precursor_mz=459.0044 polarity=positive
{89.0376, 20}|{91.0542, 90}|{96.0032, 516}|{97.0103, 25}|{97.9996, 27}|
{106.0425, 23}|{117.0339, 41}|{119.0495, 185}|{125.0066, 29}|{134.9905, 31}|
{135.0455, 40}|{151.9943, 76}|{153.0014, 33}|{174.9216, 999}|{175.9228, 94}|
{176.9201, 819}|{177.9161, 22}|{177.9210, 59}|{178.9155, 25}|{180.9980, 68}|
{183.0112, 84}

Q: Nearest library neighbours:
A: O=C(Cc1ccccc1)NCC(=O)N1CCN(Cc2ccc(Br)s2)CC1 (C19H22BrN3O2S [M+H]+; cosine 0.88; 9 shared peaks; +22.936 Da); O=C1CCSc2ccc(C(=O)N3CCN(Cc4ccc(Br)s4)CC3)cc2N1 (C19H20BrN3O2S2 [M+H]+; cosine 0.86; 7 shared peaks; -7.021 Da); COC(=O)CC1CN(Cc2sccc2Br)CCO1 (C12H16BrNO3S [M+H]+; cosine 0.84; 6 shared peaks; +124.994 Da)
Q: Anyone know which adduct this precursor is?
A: [M+H]+
Q: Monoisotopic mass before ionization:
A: 457.9970
Q: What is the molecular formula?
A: C17H19BrN2O4S2
Q: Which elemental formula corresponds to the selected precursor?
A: C17H20BrN2O4S2+
Q: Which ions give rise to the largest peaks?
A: 174.9216 C5H4BrS+; 119.0495 C8H7O+; 96.0032 C5H4S+
Q: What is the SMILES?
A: Cc1ccc(C(=O)NCc2ccc(Br)s2)cc1S(=O)(=O)N1CCOCC1
Q: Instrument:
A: Bruker timsTOF Pro 2
Q: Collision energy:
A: 60 eV
Q: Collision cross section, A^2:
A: 202.1
